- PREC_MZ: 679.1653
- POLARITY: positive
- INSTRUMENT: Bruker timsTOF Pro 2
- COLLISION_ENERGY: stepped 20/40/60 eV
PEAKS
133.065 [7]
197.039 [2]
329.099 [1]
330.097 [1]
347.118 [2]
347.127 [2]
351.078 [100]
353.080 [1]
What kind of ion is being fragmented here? [2M+Na]+
Formula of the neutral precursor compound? C17H16N2O3S
Report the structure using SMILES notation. N#Cc1cccc(CS(=O)(=O)NC2c3ccccc3CC2O)c1
